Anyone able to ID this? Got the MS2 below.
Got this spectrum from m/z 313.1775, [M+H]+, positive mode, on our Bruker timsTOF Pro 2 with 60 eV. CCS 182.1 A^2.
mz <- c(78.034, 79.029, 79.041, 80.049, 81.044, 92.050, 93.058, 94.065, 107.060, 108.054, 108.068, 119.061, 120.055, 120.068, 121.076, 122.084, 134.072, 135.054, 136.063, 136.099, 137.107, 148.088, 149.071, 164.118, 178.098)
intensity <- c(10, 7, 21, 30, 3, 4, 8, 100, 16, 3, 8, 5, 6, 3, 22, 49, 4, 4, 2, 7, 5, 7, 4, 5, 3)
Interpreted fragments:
122.084 C7H10N2+, 121.076 C7H9N2+, 107.060 C6H7N2+, 80.049 C5H6N+, 79.041 C5H5N+
m/z 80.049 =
C5H6N+
Name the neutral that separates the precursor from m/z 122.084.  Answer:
C9H11N4O
What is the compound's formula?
C16H20N6O
Please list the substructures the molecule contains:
amide, aniline nitrogen, pyridine, piperazine
Molecular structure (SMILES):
c1(C(=O)N2CCN(c3cnccn3)CC2)ccnc(N(C)C)c1
What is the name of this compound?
N,N-dimethyl-4-[4-(pyrazin-2-yl)piperazine-1-carbonyl]pyridin-2-amine
